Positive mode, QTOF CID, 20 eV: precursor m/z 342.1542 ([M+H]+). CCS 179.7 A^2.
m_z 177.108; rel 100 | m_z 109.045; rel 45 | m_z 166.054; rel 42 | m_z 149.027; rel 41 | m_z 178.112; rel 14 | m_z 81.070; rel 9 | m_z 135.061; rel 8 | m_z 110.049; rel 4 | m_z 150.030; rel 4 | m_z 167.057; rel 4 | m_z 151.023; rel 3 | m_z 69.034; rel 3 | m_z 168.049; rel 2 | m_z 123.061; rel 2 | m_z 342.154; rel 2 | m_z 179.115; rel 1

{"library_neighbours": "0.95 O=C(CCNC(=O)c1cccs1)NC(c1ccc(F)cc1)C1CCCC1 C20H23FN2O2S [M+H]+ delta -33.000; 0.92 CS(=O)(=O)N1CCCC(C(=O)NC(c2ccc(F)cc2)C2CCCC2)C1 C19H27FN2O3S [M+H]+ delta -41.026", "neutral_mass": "341.1461", "formula": "C17H24FNO3S", "diagnostic_ions": "109.045 = fluorobenzyl", "smiles": "CC(CS(C)(=O)=O)C(=O)NC(c1ccccc1F)C1CCCC1"}
